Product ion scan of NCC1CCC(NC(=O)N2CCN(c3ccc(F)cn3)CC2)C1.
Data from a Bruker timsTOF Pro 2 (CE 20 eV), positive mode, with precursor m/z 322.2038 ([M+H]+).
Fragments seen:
LARGE (>30%) at m/z 182.109.
MEDIUM (5-30%) at m/z 141.103, 139.067.
Ion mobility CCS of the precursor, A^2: 182.4
